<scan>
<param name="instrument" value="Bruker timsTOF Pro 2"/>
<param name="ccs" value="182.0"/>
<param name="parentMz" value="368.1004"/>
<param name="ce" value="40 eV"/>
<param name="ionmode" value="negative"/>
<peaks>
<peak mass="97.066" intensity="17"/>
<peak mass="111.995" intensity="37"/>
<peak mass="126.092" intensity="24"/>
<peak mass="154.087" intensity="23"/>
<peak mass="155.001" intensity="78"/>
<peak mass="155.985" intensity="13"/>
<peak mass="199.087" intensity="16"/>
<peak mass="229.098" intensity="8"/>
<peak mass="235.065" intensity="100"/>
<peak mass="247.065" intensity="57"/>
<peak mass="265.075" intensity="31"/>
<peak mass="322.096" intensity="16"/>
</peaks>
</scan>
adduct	[M+HCOO]-
formula	C15H18ClN3O3
smiles	C(=O)(NC)C12CCOCC1CN(C(=O)c1cncc(Cl)c1)C2
